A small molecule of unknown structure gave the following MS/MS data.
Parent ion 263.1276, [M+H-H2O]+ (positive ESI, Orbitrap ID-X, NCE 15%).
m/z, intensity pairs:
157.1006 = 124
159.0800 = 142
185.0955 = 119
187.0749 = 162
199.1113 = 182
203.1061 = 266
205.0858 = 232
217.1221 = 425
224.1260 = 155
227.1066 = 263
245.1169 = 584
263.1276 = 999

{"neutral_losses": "H2O (water) to 245.1169; H4O2 (two waters) to 227.1066; CH2O2 (formic acid (or H2O + CO)) to 217.1221", "formula": "C15H20O5", "class": "Lipids and lipid-like molecules / Prenol lipids", "name": "Artemisitene", "smiles": "C=C1C(=O)OC2OC3(C)CCC4C(C)CCC1C24OO3", "main_genus": "Artemisia"}
